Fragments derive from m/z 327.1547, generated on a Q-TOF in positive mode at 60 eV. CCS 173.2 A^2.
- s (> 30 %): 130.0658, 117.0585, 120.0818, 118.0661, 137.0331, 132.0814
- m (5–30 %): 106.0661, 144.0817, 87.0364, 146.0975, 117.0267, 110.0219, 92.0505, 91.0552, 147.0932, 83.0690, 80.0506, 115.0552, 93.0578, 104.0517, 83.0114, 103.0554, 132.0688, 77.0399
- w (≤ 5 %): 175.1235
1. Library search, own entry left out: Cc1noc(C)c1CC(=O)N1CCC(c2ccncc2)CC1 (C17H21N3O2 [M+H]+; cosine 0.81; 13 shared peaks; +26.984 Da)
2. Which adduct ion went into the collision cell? [M+H]+
3. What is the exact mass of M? 326.1467
4. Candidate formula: C14H17F3N6
5. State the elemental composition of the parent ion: C14H18F3N6+
6. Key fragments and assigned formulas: 132.0814 C9H10N+; 130.0658 C9H8N+; 120.0818 C8H10N+; 118.0661 C8H8N+; 106.0661 C7H8N+
7. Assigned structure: FC(F)(F)Cn1nnnc1CN1CCCC(c2ccncc2)C1
8. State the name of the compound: 4-(1-{[1-(2,2,2-trifluoroethyl)-1H-1,2,3,4-tetrazol-5-yl]methyl}piperidin-3-yl)pyridine
